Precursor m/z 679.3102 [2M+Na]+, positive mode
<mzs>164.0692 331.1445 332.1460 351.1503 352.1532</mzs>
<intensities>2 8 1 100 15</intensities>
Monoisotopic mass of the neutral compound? 328.1598. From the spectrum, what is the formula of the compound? C16H22F2N2O3. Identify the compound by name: 1-{2-[2-(difluoromethoxy)phenyl]ethyl}-3-(2-hydroxycyclohexyl)urea. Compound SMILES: O=C(NCCc1ccccc1OC(F)F)NC1CCCCC1O. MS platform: Bruker timsTOF Pro 2. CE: 20/40/60 eV combined. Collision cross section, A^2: 248.3.
